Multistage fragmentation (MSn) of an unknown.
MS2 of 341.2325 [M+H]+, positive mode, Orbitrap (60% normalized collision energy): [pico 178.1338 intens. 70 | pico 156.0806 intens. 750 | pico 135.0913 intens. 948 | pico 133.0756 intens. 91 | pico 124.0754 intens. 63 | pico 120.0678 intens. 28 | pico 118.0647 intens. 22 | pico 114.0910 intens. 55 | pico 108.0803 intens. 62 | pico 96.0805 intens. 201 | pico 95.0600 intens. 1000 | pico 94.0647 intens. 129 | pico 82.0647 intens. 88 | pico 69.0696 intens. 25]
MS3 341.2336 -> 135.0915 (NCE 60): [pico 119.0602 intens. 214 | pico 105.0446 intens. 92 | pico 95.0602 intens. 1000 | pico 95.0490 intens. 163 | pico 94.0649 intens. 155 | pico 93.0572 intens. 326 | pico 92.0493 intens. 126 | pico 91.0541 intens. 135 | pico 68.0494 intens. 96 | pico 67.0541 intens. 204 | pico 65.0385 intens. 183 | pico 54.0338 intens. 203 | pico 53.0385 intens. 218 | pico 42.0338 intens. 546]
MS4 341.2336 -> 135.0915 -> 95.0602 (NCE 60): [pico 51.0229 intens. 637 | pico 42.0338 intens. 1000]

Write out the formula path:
C20H29N4O+ -(C12H18N2O)-> C8H11N2+ -(C3H4)-> C5H7N2+
{"formula": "C20H28N4O", "smiles": "CC(C)c1ccccc1NC(=O)CN1CCC(Cc2cnn(C)c2)C1"}
